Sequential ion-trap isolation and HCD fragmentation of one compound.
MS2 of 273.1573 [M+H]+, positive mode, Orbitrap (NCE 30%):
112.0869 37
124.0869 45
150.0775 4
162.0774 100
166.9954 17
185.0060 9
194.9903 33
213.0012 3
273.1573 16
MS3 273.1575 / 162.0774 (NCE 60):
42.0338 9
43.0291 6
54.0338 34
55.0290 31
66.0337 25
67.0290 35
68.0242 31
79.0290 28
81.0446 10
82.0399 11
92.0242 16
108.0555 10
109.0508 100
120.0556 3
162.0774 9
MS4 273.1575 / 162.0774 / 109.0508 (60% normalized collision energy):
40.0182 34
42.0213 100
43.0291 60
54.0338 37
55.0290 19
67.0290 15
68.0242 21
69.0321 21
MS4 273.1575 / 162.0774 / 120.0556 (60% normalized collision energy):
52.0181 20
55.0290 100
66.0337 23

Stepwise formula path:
C12H17N8+, minus C5H9N3 gives C7H8N5+, minus C3H3N gives C4H5N4+
C12H17N8+, minus C5H9N3 gives C7H8N5+, minus CH2N2 gives C6H6N3+
- Neutral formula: C12H16N8
- Which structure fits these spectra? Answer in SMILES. Cc1cc(NCCc2nnc(C)n2C)n2ncnc2n1
